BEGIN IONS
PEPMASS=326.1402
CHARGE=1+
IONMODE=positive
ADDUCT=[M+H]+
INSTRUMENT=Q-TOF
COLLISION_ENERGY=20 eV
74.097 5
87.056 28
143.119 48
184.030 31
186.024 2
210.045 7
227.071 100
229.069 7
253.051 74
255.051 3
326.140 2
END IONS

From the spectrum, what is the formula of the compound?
C12H19N7O2S
Predicted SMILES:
S(CCNC(=O)NC(C)(C)C)c1nnc2nc(O)c(C)nn12
